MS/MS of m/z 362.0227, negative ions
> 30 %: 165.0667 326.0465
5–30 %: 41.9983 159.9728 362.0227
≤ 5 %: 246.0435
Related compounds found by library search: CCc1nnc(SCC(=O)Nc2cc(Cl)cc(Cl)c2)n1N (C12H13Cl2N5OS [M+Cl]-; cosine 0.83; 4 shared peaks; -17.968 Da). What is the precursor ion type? [M+Cl]-. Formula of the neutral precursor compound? C14H15Cl2N3O2. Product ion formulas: 326.0465 C14H14Cl2N3O2-, 165.0667 C8H9N2O2-, 159.9728 C6H4Cl2N-, 41.9983 CNO-. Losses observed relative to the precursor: ClH (hydrogen chloride) to 326.0465. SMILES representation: Cn1cccc1C(O)CNC(=O)Nc1ccc(Cl)c(Cl)c1. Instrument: Orbitrap ID-X. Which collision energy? merged NCE 15/20/60.
